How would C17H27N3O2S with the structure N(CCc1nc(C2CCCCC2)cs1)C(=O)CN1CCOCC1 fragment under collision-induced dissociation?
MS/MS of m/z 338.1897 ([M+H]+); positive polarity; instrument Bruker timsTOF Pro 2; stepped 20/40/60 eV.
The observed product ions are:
100.077 0.551
145.098 0.042
194.101 0.828
338.191 1.000
